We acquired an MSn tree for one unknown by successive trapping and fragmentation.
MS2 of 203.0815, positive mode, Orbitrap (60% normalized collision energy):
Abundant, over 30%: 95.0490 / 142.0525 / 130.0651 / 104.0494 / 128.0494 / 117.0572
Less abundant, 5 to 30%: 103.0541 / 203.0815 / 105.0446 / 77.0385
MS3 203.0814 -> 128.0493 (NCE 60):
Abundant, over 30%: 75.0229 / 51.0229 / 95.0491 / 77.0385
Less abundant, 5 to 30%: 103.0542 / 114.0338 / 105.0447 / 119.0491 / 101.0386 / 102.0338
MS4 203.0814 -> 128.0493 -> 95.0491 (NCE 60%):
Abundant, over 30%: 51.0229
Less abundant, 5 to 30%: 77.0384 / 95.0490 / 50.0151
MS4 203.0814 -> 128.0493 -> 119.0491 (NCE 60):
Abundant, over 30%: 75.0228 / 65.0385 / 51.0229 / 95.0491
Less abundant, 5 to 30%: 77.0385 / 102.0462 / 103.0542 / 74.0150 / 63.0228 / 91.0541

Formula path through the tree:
C11H11N2O2+ -(C2H5NO2)-> C9H6N+
ADDUCT	[M+H]+
FORMULA	C11H10N2O2
SMILES	Cc1cn(-c2ccccc2)nc1C(=O)O
